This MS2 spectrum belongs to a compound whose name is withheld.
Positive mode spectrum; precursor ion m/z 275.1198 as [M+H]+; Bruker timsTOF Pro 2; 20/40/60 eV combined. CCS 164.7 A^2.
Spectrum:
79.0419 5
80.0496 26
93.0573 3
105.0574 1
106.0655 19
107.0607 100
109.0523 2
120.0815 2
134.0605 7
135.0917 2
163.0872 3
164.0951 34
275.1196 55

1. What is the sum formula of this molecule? C15H15FN2O2
2. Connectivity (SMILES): c1cc(CNC(=O)C(C)Oc2ccc(F)cc2)ccn1
